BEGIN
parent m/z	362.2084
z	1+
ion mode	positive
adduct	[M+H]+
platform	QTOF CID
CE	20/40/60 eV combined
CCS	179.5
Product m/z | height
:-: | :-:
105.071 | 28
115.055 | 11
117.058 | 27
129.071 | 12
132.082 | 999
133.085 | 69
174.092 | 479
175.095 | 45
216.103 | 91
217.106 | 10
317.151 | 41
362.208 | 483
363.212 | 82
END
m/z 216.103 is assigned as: C13H14NO2+
Mass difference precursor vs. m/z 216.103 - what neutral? C6H14N2O2
What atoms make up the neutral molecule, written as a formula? C19H27N3O4
rdbe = 8
Top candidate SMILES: CC(=O)N1CCc2ccccc2C1CC(=O)N(CCN(C)C)CC(=O)O
Known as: 2-[2-(2-acetyl-1,2,3,4-tetrahydroisoquinolin-1-yl)-N-[2-(dimethylamino)ethyl]acetamido]acetic acid
